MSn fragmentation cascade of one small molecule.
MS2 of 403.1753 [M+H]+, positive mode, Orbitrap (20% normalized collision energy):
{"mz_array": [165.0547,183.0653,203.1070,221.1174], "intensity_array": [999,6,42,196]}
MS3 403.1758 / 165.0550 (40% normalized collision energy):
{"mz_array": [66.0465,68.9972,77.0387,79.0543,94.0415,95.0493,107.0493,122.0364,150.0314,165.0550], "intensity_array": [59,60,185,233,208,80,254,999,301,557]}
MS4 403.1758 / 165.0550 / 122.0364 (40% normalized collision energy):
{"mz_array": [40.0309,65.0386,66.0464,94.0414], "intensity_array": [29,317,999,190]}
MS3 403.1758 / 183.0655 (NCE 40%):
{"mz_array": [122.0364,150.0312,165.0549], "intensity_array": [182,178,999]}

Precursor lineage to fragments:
C22H27O7+, minus C13H18O4 gives C9H9O3+, minus C2H3O gives C7H6O2+
C22H27O7+, minus C13H16O3 gives C9H11O4+
From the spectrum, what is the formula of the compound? C22H26O7. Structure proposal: CCCC1=CC2=C(CO1)C(=O)C(C)(O)C(OC(=O)c1c(C)cc(OC)cc1O)C2.
